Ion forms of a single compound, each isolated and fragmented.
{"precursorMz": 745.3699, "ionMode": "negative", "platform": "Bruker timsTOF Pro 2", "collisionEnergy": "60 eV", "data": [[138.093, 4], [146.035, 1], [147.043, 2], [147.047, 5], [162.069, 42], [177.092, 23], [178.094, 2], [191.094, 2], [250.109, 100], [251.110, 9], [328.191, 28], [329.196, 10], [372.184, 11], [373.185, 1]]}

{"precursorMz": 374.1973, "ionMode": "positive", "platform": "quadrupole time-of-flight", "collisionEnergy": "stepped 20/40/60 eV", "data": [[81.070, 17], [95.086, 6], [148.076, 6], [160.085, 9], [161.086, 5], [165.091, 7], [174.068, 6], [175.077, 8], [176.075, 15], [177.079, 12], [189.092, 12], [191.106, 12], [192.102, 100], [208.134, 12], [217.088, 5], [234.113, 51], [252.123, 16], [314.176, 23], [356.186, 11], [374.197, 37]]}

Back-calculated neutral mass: 373.1886 from 745.3699 as [2M-H]-, 373.1900 from 374.1973 as [M+H]+.
Which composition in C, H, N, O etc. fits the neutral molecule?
C21H27NO5
Assign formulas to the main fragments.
from the [M+H]+ precursor, 314.176 C19H24NO3+; 252.123 C13H18NO4+; 234.113 C13H16NO3+; 192.102 C11H14NO2+; 81.070 C6H9+
Write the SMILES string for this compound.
COc1cc2c(cc1OC)C(CC(=O)O)N(C(=O)CC1C=CCCC1)CC2
Give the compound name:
2-{2-[2-(cyclohex-2-en-1-yl)acetyl]-6,7-dimethoxy-1,2,3,4-tetrahydroisoquinolin-1-yl}acetic acid
